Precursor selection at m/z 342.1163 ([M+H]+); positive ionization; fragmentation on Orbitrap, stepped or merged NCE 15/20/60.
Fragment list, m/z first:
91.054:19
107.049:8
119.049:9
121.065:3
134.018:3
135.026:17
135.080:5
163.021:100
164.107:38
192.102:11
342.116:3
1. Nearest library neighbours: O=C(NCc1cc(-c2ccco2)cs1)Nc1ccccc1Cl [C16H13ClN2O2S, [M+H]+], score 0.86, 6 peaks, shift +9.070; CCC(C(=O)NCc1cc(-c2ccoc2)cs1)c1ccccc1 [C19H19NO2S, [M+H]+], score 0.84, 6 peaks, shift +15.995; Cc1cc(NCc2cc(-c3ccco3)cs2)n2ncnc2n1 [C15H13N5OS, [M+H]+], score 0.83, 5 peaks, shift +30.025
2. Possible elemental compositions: C11H21ClFN5O2S (+0.5 ppm), C19H19NO3S (+1.3 ppm), C11H20F5NO3S (+1.8 ppm), C14H14F3N5O2 (-2.7 ppm), C10H20ClN5O6 (-3.5 ppm); 32 CHNOPSFCl formulas within 5 ppm
3. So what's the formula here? C19H19NO3S
4. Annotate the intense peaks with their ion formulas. 192.102 C11H14NO2+, 164.107 C10H14NO+, 163.021 C9H7OS+, 135.080 C9H11O+, 135.026 C8H7S+, 119.049 C8H7O+, 107.049 C7H7O+, 91.054 C7H7+
5. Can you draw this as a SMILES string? CCOc1ccc(CC(=O)NCc2cc(-c3ccco3)cs2)cc1
